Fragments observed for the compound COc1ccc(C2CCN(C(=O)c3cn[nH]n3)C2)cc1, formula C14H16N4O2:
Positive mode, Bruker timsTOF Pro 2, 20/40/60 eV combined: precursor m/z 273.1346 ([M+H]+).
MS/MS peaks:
Ion at 91.0544, int. 34 (C7H7+); Ion at 96.0196, int. 67 (C3H2N3O+); Ion at 121.0651, int. 40 (C8H9O+); Ion at 146.0726, int. 25; Ion at 161.0965, int. 100 (C11H13O+); Ion at 165.0776, int. 26 (C7H9N4O+); Ion at 176.1071, int. 26 (C11H14NO+); Ion at 273.1354, int. 53 (C14H17N4O2+)
Collision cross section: 166.6
